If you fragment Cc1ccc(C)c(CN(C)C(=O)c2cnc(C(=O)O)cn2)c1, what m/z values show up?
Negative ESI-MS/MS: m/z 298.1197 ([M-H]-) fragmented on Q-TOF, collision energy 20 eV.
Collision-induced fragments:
small peaks [0-5%]: [120.020 [C5H2N3O-]; 226.134 [C14H16N3-]]
mid-size peaks [5-30%]: [79.030 [C4H3N2-]; 135.044]
big peaks [30-100%]: [136.052 [C6H6N3O-]; 254.130 [C15H16N3O-]; 298.120 [C16H16N3O3-]]
Collision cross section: 182.4
